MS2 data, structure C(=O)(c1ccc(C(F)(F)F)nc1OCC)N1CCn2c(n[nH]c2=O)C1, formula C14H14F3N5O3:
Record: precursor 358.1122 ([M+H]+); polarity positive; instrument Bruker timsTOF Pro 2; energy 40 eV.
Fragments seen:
strong (>30%): 190.012
medium (5-30%): 141.078 218.043
weak (<5%): 114.015 140.069 142.011 162.017 208.022
